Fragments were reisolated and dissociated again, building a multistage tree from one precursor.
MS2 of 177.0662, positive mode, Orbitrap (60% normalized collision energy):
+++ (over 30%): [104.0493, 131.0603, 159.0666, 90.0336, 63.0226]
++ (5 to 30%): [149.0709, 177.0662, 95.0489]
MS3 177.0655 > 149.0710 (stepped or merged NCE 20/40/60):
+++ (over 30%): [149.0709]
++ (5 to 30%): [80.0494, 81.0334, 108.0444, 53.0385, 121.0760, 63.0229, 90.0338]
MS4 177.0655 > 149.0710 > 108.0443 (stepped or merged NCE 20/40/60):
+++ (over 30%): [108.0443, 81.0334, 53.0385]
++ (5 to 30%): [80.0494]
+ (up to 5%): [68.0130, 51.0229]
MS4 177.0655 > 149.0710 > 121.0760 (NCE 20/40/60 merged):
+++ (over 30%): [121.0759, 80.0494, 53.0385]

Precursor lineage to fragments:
C9H9N2O2+ -(CO)-> C8H9N2O+ -(C2H3N)-> C6H6NO+
C9H9N2O2+ -(CO)-> C8H9N2O+ -(CO)-> C7H9N2+
Question: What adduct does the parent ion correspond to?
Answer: [M+H]+
Question: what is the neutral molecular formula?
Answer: C9H8N2O2
Question: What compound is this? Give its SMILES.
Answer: Cc1nc2c(C(=O)O)cccc2[nH]1
